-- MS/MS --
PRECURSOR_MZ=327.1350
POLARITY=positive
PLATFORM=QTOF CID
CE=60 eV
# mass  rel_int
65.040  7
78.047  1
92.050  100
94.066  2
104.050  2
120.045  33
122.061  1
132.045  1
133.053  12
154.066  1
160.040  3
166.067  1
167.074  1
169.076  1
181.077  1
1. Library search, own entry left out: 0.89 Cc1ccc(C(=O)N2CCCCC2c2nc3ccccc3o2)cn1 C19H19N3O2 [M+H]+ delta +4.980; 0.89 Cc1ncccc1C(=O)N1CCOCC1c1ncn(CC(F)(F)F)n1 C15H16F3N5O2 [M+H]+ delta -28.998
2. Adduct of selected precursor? [M+H]+
3. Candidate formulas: C18H18N2O4 (+3.3 ppm), C10H22N4O6S (+5.3 ppm), C14H24ClFO5 (-5.8 ppm), C8H19ClF4N6O (+9.9 ppm); 55 CHNOPSFCl formulas within 10 ppm
4. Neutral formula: C18H18N2O4
5. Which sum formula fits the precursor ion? C18H19N2O4+
6. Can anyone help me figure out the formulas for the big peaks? 133.053 C8H7NO+; 120.045 C7H6NO+; 92.050 C6H6N+; 65.040 C5H5+
7. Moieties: ester, amide, benzene ring, pyridine
8. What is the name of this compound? ethyl 4-(5-methylpyridine-3-carbonyl)-3,4-dihydro-2H-1,4-benzoxazine-6-carboxylate
9. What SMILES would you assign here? CCOC(=O)c1ccc2c(c1)N(C(=O)c1cncc(C)c1)CCO2
